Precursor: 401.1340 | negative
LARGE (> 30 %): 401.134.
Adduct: [M-H]-
Neutral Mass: 402.1413
Candidate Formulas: C21H23FN2O3S (-0.2 ppm), C11H19ClF4N10 (-1.5 ppm), C12H24ClFN6O6 (-4.3 ppm); 78 CHNOPSFCl formulas within 5 ppm
Formula: C21H23FN2O3S
Instrument: Orbitrap ID-X
Collision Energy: 20% (normalized)
